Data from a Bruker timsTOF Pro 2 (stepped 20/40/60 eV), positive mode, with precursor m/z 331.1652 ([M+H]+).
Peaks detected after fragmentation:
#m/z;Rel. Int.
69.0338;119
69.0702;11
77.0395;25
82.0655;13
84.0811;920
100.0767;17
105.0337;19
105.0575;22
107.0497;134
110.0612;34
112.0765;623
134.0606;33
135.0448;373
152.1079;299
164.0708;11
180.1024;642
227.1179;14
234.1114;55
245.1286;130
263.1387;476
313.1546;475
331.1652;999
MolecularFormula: C18H22N2O4. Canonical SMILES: O=C(O)c1ccc(CNC(=O)C2CCCN(C(=O)C3CC3)C2)cc1.
